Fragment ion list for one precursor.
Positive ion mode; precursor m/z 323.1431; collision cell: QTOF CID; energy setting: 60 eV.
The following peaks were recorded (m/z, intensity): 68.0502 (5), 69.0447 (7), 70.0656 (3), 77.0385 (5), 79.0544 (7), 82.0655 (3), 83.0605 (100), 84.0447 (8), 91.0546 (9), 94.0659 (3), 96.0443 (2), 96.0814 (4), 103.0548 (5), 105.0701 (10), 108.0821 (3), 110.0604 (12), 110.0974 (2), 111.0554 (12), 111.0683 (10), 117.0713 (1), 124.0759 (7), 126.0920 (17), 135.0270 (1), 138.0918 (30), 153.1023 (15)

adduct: [M+H]+
formula: C16H22N2O3S
smiles: CCc1ccccc1S(=O)(=O)NCc1oc(C(C)C)nc1C
